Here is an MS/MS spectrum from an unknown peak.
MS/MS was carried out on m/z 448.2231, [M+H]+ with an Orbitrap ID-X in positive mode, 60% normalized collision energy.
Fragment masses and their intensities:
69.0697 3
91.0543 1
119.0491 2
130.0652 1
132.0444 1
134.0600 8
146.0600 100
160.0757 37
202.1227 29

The [M+H]+ assignment implies a neutral mass of 448.2231 - 1.0073 = 447.2158 Da.
Got 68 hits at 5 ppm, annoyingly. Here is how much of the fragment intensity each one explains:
C26H29N3O4 0.0 ppm, 100%
C16H27F2N9O4 +0.9 ppm, 100%
C19H29N9O2S -1.5 ppm, 100%
C18H33N5O6S +1.5 ppm, 100%
C21H30ClN7O2 +2.0 ppm, 100%
Candidate C26H29N3O4 preferred (0.0 ppm, RDBE 14); candidates such as C16H27F2N9O4 achieve the same coverage only with more heteroatom kinds.
Product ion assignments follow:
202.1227 C13H16NO+, loss of C13H14N2O3
160.0757 C10H10NO+, loss of C16H20N2O3
146.0600 C9H8NO+, loss of C17H22N2O3
134.0600 C8H8NO+, loss of C18H22N2O3
69.0697 C5H9+, loss of C21H21N3O4
Substructures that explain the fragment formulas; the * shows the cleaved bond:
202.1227 *C(CC(C)C)N1Cc2ccccc2C1=O
160.0757 *CC(*)N1Cc2ccccc2C1=O
146.0600 *C(*)N1Cc2ccccc2C1=O
134.0600 *N1Cc2ccccc2C1=O
What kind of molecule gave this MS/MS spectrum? Carboxylic acids and derivatives
The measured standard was EiM08-03966 (C26H29N3O4), SMILES COC(=O)C(Cc1c[nH]c2ccccc12)NC(=O)C(CC(C)C)N1Cc2ccccc2C1=O.
